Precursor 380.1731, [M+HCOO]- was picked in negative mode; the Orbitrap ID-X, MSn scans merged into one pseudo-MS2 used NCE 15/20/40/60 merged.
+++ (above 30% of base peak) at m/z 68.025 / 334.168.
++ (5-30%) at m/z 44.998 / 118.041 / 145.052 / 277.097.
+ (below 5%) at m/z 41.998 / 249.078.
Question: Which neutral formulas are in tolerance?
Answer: C19H21N5O (+0.9 ppm), C11H22F5N5O (+1.3 ppm), C8H24ClF2N9O (-3.4 ppm), C14H21F4N5 (+4.7 ppm); 14 CHNOPSFCl formulas within 5 ppm
Question: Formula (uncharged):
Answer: C19H21N5O
Question: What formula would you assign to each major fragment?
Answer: 334.168 C19H20N5O-; 145.052 C7H5N4-; 68.025 C2H2N3-
Question: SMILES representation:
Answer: CC(C)(C)C(NC(=O)c1ccnc(-n2cncn2)c1)c1ccccc1
